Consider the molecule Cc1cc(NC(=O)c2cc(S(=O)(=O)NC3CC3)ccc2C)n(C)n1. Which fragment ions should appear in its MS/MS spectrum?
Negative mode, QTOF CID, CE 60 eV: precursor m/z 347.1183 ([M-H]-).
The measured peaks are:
        mass    intensity   assignment
======================================
    228.1039          102
    227.1068          999
    158.0613           72
    132.0459           54      C8H6NO-
    121.0284           84
    120.0117          305    C3H6NO2S-
    116.0502           47       C8H6N-
    110.0742           44
    110.0700           32
    108.0563           61      C5H6N3-
     95.0491           64
     91.0576           82
     91.0554           38        C7H7-
     90.0477           32        C7H6-
     64.9713          297        HO2S-
     63.9633          557         O2S-
CCS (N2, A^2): 185.6
